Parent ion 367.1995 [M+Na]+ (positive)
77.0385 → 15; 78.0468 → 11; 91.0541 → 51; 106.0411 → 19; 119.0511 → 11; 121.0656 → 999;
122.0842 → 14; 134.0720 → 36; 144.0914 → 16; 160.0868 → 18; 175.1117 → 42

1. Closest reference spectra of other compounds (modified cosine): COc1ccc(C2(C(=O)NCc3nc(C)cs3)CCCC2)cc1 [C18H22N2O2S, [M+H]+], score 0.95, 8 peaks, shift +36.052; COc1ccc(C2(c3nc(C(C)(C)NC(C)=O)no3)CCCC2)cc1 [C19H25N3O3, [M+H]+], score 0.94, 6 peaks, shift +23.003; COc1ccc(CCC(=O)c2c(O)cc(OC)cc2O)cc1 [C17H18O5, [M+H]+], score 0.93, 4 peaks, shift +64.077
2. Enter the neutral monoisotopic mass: 344.2100
3. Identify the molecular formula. C20H28N2O3
4. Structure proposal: C(=O)(NCCC(=O)NC1(c2ccc(OC)cc2)CCCC1)C1CC1C
5. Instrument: Bruker timsTOF Pro 2
6. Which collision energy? 60 eV
7. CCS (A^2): 183.8
